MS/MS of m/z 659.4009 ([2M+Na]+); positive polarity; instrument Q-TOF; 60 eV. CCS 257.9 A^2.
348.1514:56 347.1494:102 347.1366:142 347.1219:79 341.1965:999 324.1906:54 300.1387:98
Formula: C17H26N4O2
